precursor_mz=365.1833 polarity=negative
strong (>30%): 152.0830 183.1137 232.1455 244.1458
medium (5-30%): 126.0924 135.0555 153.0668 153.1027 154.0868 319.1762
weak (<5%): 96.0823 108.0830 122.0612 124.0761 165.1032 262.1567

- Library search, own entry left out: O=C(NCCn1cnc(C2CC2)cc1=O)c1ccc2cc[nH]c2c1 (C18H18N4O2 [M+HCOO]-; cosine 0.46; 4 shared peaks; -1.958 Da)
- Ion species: [M+HCOO]-
- Formulas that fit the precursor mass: C16H24N4O3 (+0.8 ppm), C9H24N10OS (-1.3 ppm), C13H25FN4O4 (-2.8 ppm), C9H21FN10O2 (+5.6 ppm), C13H28N4O3S (-9.7 ppm); 19 CHNOPSFCl formulas within 10 ppm
- Neutral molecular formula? C16H24N4O3
- Assign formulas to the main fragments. 244.1458 C14H18N3O-; 232.1455 C13H18N3O-; 183.1137 C9H15N2O2-; 152.0830 C7H10N3O-; 135.0555 C7H7N2O-
- Degrees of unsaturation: 7
- Structural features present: amide; pyrrolidine; imidazole
- Predicted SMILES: CNC(=O)C12CCOCC1CN(C(=O)CCc1cncn1C)C2
- Record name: (3aR,7aR)-N-methyl-2-[3-(1-methyl-1H-imidazol-5-yl)propanoyl]-octahydropyrano[3,4-c]pyrrole-7a-carboxamide
- MS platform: Bruker timsTOF Pro 2
- Collision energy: 40 eV
- Collision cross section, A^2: 186.2
